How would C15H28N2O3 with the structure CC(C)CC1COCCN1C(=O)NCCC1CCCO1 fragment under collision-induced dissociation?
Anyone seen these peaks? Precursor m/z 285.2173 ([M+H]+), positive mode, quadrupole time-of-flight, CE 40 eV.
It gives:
>30%: 83.086, 88.040, 114.056, 144.139. 5-30%: 70.029, 86.061, 97.066. <5%: 72.045, 74.061, 79.055, 81.071, 100.040.
Ion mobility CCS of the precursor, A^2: 168.1
